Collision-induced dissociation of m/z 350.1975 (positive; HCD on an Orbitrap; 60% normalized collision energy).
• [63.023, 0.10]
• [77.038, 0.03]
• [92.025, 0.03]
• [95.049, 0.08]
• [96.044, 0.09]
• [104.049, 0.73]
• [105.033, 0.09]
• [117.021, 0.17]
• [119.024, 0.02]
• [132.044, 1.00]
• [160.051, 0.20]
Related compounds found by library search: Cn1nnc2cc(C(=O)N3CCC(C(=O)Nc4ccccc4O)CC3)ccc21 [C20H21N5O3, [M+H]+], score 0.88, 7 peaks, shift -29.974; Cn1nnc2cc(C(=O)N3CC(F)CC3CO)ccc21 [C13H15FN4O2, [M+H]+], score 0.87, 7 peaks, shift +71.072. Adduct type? [M+H]+. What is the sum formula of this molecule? C20H23N5O. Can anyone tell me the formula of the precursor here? C20H24N5O+. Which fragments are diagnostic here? 105.033 = benzoyl, 77.038 = phenyl. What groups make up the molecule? amide, aniline nitrogen, benzene ring, piperazine. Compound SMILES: Cc1cccc(N2CCN(C(=O)c3ccc4c(c3)nnn4C)CC2)c1C.
